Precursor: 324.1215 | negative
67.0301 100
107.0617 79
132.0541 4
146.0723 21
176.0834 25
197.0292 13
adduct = [M+Cl]-
neutral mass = 289.1539
candidate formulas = C11H23ClF3N3 (-4.0 ppm), C14H27NOS2 (-4.5 ppm), C14H19N5O2 (-6.1 ppm), C17H23NOS (+7.1 ppm), C9H19N7O4 (+7.8 ppm); 13 CHNOPSFCl formulas within 10 ppm
formula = C14H19N5O2
fragments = 176.0834 C9H10N3O-; 146.0723 C8H8N3-; 107.0617 C6H7N2-; 67.0301 C3H3N2-
smiles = CC1Cc2c(C(=O)NCCn3ccnc3)n[nH]c2C(C)O1
instrument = Bruker timsTOF Pro 2
collision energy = 60 eV
ccs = 182.5
